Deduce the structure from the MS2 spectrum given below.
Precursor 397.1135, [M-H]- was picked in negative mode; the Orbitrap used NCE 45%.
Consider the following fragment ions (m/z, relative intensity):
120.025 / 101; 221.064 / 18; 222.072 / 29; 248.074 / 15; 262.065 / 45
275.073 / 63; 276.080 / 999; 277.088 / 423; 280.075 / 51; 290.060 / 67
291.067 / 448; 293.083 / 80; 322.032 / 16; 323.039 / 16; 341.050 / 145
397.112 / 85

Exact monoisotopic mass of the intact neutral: 398.1213. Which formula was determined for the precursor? C20H18FN4O2S-. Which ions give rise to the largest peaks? 275.073 C16H8FN4-, 120.025 C7H3FN-. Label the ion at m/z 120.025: C7H3FN-. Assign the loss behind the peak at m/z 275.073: C4H10O2S. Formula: C20H19FN4O2S. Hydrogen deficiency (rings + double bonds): 13. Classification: Organoheterocyclic compounds > Quinolines and derivatives > Aminoquinolines and derivatives. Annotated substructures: aniline nitrogen; benzene ring; pyridine; pyrazole; aryl fluoride. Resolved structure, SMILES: CC(C)(C)S(=O)(=O)c1ccc2nccc(Nc3n[nH]c4ccc(F)cc34)c2c1.
